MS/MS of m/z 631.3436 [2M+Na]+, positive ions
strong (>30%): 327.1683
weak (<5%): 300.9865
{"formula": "C17H24N2O3", "precursor_ion": "C34H48N4NaO6+", "instrument": "Bruker timsTOF Pro 2", "collision_energy": "20/40/60 eV combined", "ccs": "246.9"}
